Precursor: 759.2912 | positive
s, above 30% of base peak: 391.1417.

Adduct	[2M+Na]+
Formula	C16H24N4O4S
Instrument	Bruker timsTOF Pro 2
Collision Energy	40 eV
